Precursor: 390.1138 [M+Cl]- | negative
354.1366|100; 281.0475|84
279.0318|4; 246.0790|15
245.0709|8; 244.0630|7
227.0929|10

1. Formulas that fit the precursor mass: C18H18FN5O2 (-0.2 ppm), C15H27F2NO2S2 (-2.1 ppm), C20H22ClN3O (-2.1 ppm), C17H25NO5S (-2.7 ppm), C10H25N7O3S2 (-4.6 ppm); 30 CHNOPSFCl formulas within 5 ppm
2. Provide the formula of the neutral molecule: C20H22ClN3O
3. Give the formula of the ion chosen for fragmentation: C20H22Cl2N3O-
4. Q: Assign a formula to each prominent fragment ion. 354.1366 C20H21ClN3O-; 281.0475 C16H10ClN2O-; 245.0709 C16H9N2O-
5. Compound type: Quinolines and derivatives / Aminoquinolines and derivatives
6. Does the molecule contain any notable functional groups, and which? phenol, tertiary amine, aniline nitrogen, benzene ring, pyridine, aryl chloride
7. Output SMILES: CCN(CC)Cc1cc(Nc2ccnc3cc(Cl)ccc23)ccc1O
8. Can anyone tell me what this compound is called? amodiaquine
9. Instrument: Orbitrap ID-X, MSn scans merged into one pseudo-MS2
10. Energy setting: NCE 15/20/40/60 merged
